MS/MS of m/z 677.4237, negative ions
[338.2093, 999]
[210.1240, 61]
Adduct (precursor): [2M-H]-
Which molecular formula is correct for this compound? C17H29N3O4
Annotated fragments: 338.2093 C17H28N3O4-; 210.1240 C10H16N3O2-
Proposed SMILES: CC(C)(C)c1noc(CCCC(=O)NC(C)(C)C(C)(C)C(=O)O)n1
Which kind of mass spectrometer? Bruker timsTOF Pro 2
CE: 40 eV
Collision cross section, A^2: 273.8
